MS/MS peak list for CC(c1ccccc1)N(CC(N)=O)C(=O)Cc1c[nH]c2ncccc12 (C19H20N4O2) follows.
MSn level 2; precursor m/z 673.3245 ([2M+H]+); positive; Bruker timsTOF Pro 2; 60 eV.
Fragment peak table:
|m/z (Th)|relative abundance|annotation|
|-----|-----|-----|
|131.062|85|C8H7N2+|
|159.056|58|C9H7N2O+|
|188.084|38||
|216.076|55|C11H10N3O2+|
|233.104|100|C11H13N4O2+|
|337.167|95|C19H21N4O2+|
